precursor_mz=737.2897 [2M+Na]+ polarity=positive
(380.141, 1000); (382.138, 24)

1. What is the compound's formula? C19H23N3O2S
2. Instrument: Bruker timsTOF Pro 2
3. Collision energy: stepped 20/40/60 eV
4. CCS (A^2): 255.1
